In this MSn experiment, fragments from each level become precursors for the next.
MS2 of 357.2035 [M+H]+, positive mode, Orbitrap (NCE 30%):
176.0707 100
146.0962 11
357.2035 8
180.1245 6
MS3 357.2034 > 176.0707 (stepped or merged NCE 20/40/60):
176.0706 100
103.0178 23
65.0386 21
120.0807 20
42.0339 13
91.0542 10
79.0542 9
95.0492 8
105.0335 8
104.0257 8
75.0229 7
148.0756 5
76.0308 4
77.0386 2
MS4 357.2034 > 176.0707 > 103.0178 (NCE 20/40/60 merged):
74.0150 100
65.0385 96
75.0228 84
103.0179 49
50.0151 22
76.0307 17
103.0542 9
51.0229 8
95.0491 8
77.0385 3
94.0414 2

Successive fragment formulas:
C18H25N6O2+ -(C8H15N5)-> C10H10NO2+ -(C3H7NO)-> C7H3O+
FORMULA: C18H24N6O2
SMILES: CN(C)C(=O)c1ccc(C(=O)N2CCC(c3nc(N)n(C)n3)CC2)cc1
